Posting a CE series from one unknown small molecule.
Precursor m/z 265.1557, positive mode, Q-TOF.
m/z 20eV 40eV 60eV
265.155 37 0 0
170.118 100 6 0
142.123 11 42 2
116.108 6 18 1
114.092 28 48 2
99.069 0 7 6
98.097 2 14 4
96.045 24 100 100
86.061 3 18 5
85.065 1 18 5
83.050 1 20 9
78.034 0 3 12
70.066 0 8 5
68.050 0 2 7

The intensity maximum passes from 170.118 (C9H16NO2+) at low energy to 96.045 (C5H6NO+) at high energy.
ADDUCT	[M+H]+
FRAGMENTS	170.118 C9H16NO2+, 142.123 C8H16NO+, 116.108 C6H14NO+, 114.092 C6H12NO+, 98.097 C6H12N+, 96.045 C5H6NO+, 86.061 C4H8NO+, 85.065 C5H9O+
FORMULA	C14H20N2O3
NAME	N-methyl-N-{[(2S)-oxolan-2-yl]methyl}-2-(pyridin-3-yloxy)propanamide
SMILES	CC(Oc1cccnc1)C(=O)N(C)CC1CCCO1
